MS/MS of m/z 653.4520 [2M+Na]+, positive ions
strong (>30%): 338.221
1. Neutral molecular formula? C19H29N3O
2. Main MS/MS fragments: 338.221 C19H29N3NaO+
3. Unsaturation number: 7
4. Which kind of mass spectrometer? Bruker timsTOF Pro 2
5. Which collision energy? 60 eV
6. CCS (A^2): 266.3
